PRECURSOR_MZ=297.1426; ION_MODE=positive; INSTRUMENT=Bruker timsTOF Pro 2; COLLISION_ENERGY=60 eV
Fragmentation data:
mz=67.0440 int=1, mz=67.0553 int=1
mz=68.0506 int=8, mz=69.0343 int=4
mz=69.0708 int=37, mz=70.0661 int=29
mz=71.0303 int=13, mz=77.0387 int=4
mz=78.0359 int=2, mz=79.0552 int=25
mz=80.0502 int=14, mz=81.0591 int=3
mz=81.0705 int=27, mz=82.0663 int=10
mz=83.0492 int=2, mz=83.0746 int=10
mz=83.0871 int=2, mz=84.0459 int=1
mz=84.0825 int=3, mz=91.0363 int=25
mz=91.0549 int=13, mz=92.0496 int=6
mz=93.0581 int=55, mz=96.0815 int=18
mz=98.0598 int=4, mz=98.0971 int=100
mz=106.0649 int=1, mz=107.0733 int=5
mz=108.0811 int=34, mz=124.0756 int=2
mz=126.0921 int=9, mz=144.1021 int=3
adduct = [M+H]+
formula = C12H19F3N2O3
smiles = CCC(NC(=O)N1CCC(C(=O)O)C(C)C1)C(F)(F)F
